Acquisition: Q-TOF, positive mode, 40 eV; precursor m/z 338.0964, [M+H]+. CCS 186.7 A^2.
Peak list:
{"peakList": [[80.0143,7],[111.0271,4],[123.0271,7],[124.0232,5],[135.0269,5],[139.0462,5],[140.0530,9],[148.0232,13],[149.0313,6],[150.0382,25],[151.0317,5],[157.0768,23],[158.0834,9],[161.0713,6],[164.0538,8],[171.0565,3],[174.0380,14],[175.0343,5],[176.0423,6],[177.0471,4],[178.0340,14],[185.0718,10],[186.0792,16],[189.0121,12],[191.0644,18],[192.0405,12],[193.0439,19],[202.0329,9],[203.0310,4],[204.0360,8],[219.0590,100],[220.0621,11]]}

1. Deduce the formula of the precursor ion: C18H16N3O2S+
2. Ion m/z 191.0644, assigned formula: C10H11N2S+
3. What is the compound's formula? C18H15N3O2S
4. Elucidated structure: Cc1ccc(-c2ccc(=O)n(CCOc3ccc(C#N)cc3)n2)s1
